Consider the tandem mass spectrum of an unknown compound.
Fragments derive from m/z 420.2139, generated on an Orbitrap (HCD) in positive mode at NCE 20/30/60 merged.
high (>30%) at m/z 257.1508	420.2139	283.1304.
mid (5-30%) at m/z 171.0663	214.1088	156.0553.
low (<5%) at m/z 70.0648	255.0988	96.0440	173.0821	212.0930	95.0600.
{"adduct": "[M+H]+", "formula": "C22H25N7O2", "smiles": "COc1ccc(C)cc1NC(=O)N1CCN(c2ccc(Nc3ccccn3)nn2)CC1"}
